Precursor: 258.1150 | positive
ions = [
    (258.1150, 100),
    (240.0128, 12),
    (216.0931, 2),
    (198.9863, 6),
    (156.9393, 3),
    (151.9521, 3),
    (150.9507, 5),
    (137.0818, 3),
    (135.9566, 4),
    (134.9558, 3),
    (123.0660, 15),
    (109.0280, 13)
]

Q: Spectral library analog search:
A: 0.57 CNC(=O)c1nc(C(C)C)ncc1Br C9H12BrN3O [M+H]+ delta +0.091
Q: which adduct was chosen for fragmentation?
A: [M+H]+
Q: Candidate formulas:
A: C7H20ClN5OS (+0.1 ppm), C13H12FN5 (+0.2 ppm), C9H17F2NO5 (+1.0 ppm), C12H19NO3S (-3.3 ppm), C10H13F2N5O (-4.3 ppm); 7 CHNOPSFCl formulas within 5 ppm
Q: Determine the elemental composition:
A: C13H12FN5
Q: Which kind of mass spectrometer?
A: Orbitrap ID-X
Q: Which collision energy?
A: NCE 30%
